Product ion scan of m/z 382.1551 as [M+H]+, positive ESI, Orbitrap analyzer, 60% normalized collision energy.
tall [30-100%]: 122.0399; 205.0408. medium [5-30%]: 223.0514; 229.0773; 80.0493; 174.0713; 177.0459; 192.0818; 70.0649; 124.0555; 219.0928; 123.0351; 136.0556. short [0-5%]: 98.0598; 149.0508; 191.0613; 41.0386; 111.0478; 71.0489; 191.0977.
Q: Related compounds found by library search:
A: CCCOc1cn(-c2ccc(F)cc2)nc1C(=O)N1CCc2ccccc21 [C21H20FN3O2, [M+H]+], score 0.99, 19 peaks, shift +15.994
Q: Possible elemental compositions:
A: C11H26F2N3O7P (+0.5 ppm), C11H18F3N9O3 (-1.7 ppm), C21H23ClF3N (+1.9 ppm), C21H20FN3O3 (-2.7 ppm), C12H22F2N7O3P (-3.0 ppm); 50 CHNOPSFCl formulas within 5 ppm
Q: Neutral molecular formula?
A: C21H20FN3O3
Q: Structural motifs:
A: amide; ketone; benzene ring; pyrazole; aryl fluoride
Q: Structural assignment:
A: CCCOc1cn(-c2ccc(F)cc2)nc1C(=O)Nc1cccc(C(C)=O)c1
